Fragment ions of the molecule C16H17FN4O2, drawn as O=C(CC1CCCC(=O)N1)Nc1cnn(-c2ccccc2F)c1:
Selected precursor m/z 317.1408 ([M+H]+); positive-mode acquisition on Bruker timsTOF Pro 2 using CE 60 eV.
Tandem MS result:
70.066 (201, C4H8N+), 77.039 (44), 95.030 (181, C6H4F+), 97.045 (140, C6H6F+), 98.061 (794, C5H8NO+), 104.050 (65), 107.029 (79), 122.041 (417), 124.056 (999), 131.061 (213), 134.040 (296), 135.048 (96), 141.046 (44), 149.051 (55), 150.059 (50), 151.067 (223), 158.072 (89), 161.052 (128, C9H6FN2+), 175.067 (54), 178.079 (83, C9H9FN3+)
